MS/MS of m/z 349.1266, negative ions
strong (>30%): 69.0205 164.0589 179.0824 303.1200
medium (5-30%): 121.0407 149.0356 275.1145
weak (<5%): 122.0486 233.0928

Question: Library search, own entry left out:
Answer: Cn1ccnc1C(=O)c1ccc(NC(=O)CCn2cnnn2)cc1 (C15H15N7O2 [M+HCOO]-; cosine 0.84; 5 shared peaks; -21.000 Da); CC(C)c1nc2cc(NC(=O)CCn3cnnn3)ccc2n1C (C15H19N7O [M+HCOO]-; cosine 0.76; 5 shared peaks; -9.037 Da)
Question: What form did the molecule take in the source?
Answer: [M+HCOO]-
Question: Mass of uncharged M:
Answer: 304.1284
Question: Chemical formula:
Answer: C13H16N6O3
Question: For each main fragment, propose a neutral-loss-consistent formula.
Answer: 303.1200 C13H15N6O3-, 179.0824 C9H11N2O2-, 69.0205 CHN4-
Question: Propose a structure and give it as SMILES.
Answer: COc1ccc(NC(C)=O)cc1NC(=O)CCn1cnnn1
Question: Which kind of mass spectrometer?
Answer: Orbitrap ID-X, MSn scans merged into one pseudo-MS2
Question: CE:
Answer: stepped or merged NCE 15/20/40/60
